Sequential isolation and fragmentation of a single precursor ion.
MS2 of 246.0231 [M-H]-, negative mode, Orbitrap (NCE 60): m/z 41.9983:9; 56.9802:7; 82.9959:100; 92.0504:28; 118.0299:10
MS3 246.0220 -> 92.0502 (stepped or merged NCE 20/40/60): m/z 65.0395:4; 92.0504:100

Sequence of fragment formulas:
C12H8NO3S- -(C6H2O3S)-> C6H6N-
Empirical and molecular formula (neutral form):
C12H9NO3S
Write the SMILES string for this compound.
N(C(=O)c1cccs1)c1ccc(C(=O)O)cc1
